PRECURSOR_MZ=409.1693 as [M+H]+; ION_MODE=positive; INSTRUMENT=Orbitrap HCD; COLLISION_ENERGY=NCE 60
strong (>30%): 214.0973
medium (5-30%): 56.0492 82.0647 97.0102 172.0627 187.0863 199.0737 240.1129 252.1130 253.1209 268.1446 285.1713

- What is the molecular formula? C22H24N4O2S
- Resolved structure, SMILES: COc1ccccc1-c1ccc(N2CCC(NC(=O)Cc3ccsc3)CC2)nn1
